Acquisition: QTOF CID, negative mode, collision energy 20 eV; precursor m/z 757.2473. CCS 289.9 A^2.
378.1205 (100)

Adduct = [2M-H]-
Formula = C19H17N5O4
Fragments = 378.1205 C19H16N5O4-
